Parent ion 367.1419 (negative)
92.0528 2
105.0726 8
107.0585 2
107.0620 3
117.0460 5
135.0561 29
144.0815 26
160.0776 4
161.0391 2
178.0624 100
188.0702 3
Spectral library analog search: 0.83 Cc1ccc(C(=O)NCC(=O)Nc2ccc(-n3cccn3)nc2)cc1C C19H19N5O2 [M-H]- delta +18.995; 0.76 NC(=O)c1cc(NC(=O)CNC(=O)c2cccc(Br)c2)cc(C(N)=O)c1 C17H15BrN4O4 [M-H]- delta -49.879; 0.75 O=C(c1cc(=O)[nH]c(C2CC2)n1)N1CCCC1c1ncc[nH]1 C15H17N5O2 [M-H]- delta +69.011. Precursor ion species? [M-H]-. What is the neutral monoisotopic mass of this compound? 368.1485. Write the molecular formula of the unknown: C19H20N4O4. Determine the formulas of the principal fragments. 178.0624 C8H8N3O2-; 144.0815 C10H10N-; 135.0561 C7H7N2O-; 117.0460 C7H5N2-; 105.0726 C8H9-. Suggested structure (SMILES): Cc1cc(C)cc(C(=O)NCC(=O)Nc2cc(C(N)=O)cc(C(N)=O)c2)c1. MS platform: Bruker timsTOF Pro 2. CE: 60 eV. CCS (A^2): 199.5.
